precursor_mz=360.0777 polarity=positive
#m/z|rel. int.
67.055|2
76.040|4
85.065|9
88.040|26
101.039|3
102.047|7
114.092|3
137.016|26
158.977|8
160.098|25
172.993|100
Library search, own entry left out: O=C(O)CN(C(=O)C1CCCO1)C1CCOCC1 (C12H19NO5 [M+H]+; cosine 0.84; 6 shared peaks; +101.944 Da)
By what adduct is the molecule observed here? [M+H]+
Which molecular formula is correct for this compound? C16H19Cl2NO4
Which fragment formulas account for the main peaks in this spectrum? 172.993 C8H7Cl2+, 160.098 C7H14NO3+, 137.016 C8H6Cl+, 88.040 C3H6NO2+, 85.065 C5H9O+
Any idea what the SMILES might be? O=C(O)CN(C(=O)CCc1cccc(Cl)c1Cl)C1CCOCC1
MS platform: Bruker timsTOF Pro 2
Which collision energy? 40 eV
